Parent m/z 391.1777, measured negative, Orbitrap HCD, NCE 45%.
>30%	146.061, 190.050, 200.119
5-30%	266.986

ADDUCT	[M-H]-
NEUTRAL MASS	392.1848
FORMULA	C22H24N4O3
RDBE	13
SMILES	C1CC(c2c[nH]c3ncccc23)CCN1C(=O)CNC(=O)c1cccc(OC)c1
